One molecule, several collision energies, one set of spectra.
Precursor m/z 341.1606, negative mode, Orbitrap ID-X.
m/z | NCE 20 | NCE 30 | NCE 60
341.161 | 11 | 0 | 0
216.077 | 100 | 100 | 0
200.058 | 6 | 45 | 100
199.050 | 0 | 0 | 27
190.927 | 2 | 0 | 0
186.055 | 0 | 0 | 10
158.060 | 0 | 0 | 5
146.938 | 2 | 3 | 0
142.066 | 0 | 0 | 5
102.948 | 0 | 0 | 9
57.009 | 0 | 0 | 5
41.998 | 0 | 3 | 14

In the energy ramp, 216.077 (C11H10N3O2-) starts as the base peak and 200.058 (C11H8N2O2-) ends as it.
- Adduct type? [M-H]-
- Product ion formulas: 216.077 C11H10N3O2-; 200.058 C11H8N2O2-; 199.050 C11H7N2O2-; 186.055 C11H8NO2-; 41.998 CNO-
- what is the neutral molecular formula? C18H22N4O3
- SMILES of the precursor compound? Cc1onc(-c2ccccc2)c1C(=O)NNC(=O)NC1CCCCC1
